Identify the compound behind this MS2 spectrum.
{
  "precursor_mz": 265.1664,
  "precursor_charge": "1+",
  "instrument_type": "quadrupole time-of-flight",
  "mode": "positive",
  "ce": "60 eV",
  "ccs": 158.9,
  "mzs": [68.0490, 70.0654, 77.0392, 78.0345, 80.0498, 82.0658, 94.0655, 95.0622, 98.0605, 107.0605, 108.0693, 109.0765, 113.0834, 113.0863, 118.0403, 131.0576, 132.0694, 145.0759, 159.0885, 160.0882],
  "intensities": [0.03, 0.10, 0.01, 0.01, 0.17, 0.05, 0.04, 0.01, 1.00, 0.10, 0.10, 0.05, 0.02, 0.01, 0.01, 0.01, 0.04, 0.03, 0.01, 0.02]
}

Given [M+H]+, one obtains M = 265.1664 - 1.0073 = 264.1591 Da.
10 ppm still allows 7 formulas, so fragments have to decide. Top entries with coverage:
C13H20N4O2 +1.9 ppm, 99%
C10H21FN4O3 -2.4 ppm, 76%
C11H25N2O3P -4.4 ppm, 69%
C12H25ClN2O2 -5.0 ppm, 8%
C8H21ClN8 +5.1 ppm, 67%
Fragment-based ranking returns C13H20N4O2; error = +1.9 ppm, RDBE = 6.
MS2 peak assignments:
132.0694 C8H8N2+, loss of C5H13N2O2
109.0765 C6H9N2+, loss of C7H12N2O2
108.0693 C6H8N2+, loss of C7H13N2O2
107.0605 C6H7N2+, loss of C7H14N2O2
98.0605 C5H8NO+, loss of C8H13N3O
94.0655 C6H8N+, loss of C7H13N3O2
82.0658 C5H8N+, loss of C8H13N3O2
80.0498 C5H6N+, loss of C8H15N3O2
70.0654 C4H8N+, loss of C9H13N3O2; pyrrolinium (proline/pyrrolidine immonium)
Structure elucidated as O=C(N)C1(COC)CCCN1Cc1ncc(C)cn1; its formula is C13H20N4O2.
